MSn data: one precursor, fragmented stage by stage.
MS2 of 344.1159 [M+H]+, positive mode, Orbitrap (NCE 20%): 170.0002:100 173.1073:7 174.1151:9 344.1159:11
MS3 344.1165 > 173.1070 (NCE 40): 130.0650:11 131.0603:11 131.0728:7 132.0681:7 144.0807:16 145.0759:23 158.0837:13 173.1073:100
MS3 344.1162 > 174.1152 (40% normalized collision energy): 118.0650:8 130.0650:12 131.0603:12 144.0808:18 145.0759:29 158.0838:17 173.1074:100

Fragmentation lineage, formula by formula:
C18H19ClN3O2+ -(C7H6ClNO2)-> C11H13N2+
C18H19ClN3O2+ -(C7H5ClNO2)-> C11H14N2+
- Proposed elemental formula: C18H18ClN3O2
- Structure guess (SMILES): c12ccccc1N(C(=O)c1cnc(OC)c(Cl)c1)CCN2C1CC1
